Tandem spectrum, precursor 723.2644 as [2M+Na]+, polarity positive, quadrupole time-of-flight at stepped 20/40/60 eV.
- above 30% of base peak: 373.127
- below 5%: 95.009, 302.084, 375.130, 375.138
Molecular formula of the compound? C19H18N4O3
Proposed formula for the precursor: C38H36N8NaO6+
What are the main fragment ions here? 373.127 C19H18N4NaO3+
